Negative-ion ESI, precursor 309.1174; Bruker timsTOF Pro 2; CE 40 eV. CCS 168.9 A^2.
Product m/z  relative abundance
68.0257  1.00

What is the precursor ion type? [M-H]-. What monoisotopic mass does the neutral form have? 310.1241. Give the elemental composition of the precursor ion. C14H15F2N4O2-. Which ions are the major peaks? 68.0257 C2H2N3-. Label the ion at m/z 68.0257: C2H2N3-. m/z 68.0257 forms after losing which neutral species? C12H13F2NO2. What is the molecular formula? C14H16F2N4O2. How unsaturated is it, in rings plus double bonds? 8. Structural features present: amide; benzene ring. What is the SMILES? CC(NC(=O)CCn1cncn1)c1cccc(OC(F)F)c1. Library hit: N-{1-[3-(difluoromethoxy)phenyl]ethyl}-3-(1H-1,2,4-triazol-1-yl)propanamide.
